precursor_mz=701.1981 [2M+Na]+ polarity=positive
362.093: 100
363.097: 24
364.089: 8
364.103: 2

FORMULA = C18H17N3O2S
PRECURSOR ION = C36H34N6NaO4S2+
FRAGMENTS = 362.093 C18H17N3NaO2S+
INSTRUMENT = Bruker timsTOF Pro 2
COLLISION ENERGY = 40 eV
CCS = 258.3
